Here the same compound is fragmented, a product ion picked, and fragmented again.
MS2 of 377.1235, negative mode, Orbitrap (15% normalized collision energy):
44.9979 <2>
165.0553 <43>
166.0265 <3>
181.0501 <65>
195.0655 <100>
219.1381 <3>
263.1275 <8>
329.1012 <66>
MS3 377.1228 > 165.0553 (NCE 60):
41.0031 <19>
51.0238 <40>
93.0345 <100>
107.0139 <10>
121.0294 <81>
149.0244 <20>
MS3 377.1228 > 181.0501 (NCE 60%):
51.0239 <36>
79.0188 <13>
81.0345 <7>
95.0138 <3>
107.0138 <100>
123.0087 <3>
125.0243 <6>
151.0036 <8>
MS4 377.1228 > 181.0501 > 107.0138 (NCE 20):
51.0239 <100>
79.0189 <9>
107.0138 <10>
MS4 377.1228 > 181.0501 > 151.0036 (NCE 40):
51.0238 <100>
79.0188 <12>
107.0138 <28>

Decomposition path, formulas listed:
C19H21O8- -(C10H12O5)-> C9H9O3-
C19H21O8- -(C10H12O4)-> C9H9O4- -(C3H6O2)-> C6H3O2-
C19H21O8- -(C10H12O4)-> C9H9O4- -(C2H6)-> C7H3O4-
ADDUCT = [M-H]-
FORMULA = C19H22O8
SMILES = COC(=O)c1ccc(OC(CO)C(O)c2ccc(O)c(OC)c2)c(OC)c1
